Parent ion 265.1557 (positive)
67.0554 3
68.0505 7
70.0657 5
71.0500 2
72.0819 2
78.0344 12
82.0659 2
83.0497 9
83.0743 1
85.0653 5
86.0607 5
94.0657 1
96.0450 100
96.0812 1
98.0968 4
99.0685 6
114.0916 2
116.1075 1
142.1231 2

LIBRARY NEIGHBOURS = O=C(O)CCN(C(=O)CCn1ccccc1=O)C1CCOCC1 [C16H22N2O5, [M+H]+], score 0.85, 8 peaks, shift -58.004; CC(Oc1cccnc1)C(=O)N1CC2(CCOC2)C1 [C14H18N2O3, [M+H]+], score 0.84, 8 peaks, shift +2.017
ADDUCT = [M+H]+
FORMULA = C14H20N2O3
SMILES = CC(Oc1cccnc1)C(=O)N(C)CC1CCCO1
INSTRUMENT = Bruker timsTOF Pro 2
COLLISION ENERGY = 60 eV
CCS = 161.8
